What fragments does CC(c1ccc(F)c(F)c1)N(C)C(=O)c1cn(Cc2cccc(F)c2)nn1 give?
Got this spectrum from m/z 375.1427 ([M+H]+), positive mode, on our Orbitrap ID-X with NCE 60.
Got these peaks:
109.044 (100), 141.051 (20), 121.045 (13), 148.055 (7), 133.045 (6), 91.054 (5), 135.048 (4), 129.044 (4), 150.071 (3), 176.051 (3), 69.044 (2), 83.029 (2), 119.049 (2)
